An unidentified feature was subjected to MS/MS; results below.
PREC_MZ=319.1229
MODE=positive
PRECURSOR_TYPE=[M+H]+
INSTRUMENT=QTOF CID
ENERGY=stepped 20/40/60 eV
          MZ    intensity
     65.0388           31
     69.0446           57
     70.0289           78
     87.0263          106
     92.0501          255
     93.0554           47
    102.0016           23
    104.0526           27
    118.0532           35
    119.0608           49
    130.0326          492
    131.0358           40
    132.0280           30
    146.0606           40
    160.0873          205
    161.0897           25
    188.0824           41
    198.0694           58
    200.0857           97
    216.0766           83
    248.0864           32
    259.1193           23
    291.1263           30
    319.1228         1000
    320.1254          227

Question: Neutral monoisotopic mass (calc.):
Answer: 318.1150
Question: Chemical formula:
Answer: C15H18N4O2S
Question: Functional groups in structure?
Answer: amide, lactam, thioether, benzene ring
Question: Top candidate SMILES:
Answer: CC1NC(C(=O)N2CCSCC2)=NN(c2ccccc2)C1=O
